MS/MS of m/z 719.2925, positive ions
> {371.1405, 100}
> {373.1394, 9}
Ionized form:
[2M+Na]+
Formula:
C18H24N2O3S
Write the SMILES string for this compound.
Cc1cc(C(=O)NCCS(=O)(=O)c2ccccc2)c(C)n1C(C)C
MS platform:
Bruker timsTOF Pro 2
CE:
40 eV
Collision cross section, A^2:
271.2
